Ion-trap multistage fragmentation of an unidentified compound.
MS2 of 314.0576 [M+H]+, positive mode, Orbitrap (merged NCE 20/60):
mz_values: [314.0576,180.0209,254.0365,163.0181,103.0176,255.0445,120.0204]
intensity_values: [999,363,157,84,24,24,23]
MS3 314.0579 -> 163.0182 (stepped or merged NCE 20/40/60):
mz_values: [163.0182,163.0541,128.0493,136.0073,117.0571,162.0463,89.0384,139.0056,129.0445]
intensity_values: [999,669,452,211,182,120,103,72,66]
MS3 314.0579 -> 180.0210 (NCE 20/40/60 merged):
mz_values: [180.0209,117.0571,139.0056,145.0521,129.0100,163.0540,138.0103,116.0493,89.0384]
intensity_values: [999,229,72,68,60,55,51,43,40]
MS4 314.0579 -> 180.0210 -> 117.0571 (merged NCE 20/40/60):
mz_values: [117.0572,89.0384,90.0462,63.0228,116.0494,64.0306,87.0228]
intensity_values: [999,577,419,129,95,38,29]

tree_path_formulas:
C17H13ClNO3+ -(C8H6O2)-> C9H7ClNO+ -(CClO)-> C8H7N+
Determine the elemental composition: C17H12ClNO3. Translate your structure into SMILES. COC(=O)c1ccc(Oc2ccnc3cc(Cl)ccc23)cc1.
